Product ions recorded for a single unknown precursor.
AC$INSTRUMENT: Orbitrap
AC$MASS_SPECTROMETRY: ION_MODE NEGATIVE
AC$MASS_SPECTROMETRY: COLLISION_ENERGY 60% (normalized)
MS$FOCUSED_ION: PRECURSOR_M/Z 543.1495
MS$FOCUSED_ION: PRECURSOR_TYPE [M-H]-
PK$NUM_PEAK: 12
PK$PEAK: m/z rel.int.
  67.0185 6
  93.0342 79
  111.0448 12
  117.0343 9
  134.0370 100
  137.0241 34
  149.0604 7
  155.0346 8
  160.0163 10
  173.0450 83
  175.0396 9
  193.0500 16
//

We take [M-H]-, so the intact neutral weighs 543.1495 + 1.0073 = 544.1568 Da.
Against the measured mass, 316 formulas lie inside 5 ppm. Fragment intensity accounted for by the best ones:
C22H28F4O11 0.0 ppm, 100%
C24H20N10O6 +0.1 ppm, 100%
C28H29FO8S +0.1 ppm, 100%
C27H28O12 -2.4 ppm, 100%
Coverage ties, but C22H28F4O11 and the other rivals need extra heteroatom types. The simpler C27H28O12 is right (-2.4 ppm; RDBE 14).
Consistent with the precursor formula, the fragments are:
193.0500 C10H9O4-, loss of C17H18O8
173.0450 C7H9O5-, loss of C20H18O7
160.0163 C9H4O3-, loss of C18H23O9
137.0241 C7H5O3-, loss of C20H22O9
134.0370 C8H6O2-, loss of C19H21O10
111.0448 C6H7O2-, loss of C21H20O10
93.0342 C6H5O-, loss of C21H22O11
To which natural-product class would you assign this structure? Shikimates and Phenylpropanoids; Phenylpropanoids (C6-C3); Cinnamic acids and derivatives
Family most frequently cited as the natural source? Asteraceae
The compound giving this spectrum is 4,5-Diferuloylquinic acid, C27H28O12, SMILES COc1cc(C=CC(=O)OC2CC(O)(C(=O)O)CC(O)C2OC(=O)C=Cc2ccc(O)c(OC)c2)ccc1O.
